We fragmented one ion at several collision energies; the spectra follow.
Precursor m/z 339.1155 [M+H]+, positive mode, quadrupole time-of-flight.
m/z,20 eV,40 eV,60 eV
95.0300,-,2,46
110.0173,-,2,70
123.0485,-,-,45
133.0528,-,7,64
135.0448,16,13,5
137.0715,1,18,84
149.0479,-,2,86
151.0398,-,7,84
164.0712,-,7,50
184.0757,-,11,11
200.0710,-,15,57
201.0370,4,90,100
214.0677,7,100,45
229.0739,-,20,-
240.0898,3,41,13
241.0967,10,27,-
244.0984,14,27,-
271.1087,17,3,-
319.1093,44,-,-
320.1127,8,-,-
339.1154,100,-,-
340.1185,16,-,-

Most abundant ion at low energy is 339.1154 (C16H17F2N2O4+); at high energy it is 201.0370 (C9H7F2O3+).
formula: C16H16F2N2O4
smiles: COc1ccc(N(C)C(=O)c2ccc(OC)c(OC(F)F)c2)cn1
name: 3-(difluoromethoxy)-4-methoxy-N-(6-methoxypyridin-3-yl)-N-methylbenzamide
